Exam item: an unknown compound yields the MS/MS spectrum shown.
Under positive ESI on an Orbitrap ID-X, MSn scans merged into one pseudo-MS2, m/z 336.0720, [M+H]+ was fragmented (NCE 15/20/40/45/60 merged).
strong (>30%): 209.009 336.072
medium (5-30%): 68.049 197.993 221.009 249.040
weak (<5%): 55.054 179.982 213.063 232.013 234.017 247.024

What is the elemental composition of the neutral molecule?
C13H13ClF3N3O2
Inferred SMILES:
O=C1OCCN1C1CCN(c2ncc(C(F)(F)F)cc2Cl)C1
